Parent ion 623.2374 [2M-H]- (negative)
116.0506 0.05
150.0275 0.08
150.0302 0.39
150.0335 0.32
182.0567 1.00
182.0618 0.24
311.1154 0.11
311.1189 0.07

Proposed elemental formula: C16H16N4O3
Elemental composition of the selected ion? C32H31N8O6-
Interpreted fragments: 311.1154 C16H15N4O3-, 182.0618 C12H8NO-, 182.0567 C7H8N3O3-, 150.0335 C11H4N-, 150.0302 C6H4N3O2-
Functional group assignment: ester; amide; methoxy; benzene ring; indole; pyrazole
Annotated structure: C(Cc1c[nH]c2ccccc12)(NC(=O)c1cc[nH]n1)C(=O)OC
MS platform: Bruker timsTOF Pro 2
Which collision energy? 40 eV
CCS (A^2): 231.4
